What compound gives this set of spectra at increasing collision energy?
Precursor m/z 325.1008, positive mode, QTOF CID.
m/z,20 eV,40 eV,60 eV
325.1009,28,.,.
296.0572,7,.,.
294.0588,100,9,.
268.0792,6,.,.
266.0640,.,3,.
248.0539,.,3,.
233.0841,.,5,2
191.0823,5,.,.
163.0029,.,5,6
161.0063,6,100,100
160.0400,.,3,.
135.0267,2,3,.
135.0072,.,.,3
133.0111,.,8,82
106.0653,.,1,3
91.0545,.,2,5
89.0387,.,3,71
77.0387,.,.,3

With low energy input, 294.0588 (C17H12NO2S+) is the prominent product ion; with high energy input, 161.0063 (C9H5OS+) is.
ADDUCT	[M+H]+
FRAGMENTS	294.0588 C17H12NO2S+; 161.0063 C9H5OS+; 133.0111 C8H5S+; 89.0387 C7H5+
FORMULA	C18H16N2O2S
SMILES	CNC(=O)c1ccc(C)c(NC(=O)c2csc3ccccc23)c1
NAME	N-[2-methyl-5-(methylcarbamoyl)phenyl]-1-benzothiophene-3-carboxamide
